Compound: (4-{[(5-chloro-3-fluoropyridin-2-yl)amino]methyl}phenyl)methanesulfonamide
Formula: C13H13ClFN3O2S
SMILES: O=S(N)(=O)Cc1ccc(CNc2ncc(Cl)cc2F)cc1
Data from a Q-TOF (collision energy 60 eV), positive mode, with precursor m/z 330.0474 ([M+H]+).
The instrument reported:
• [77.039,7] (C6H5+)
• [78.047,18]
• [91.054,16] (C7H7+)
• [103.054,29] (C8H7+)
• [104.062,100]
• [109.980,3] (C5HClN+)
• [119.073,5] (C8H9N+)
• [129.986,15] (C5H2ClFN+)
• [147.013,3] (C5H5ClFN2+)
• [159.012,5] (C6H5ClFN2+)
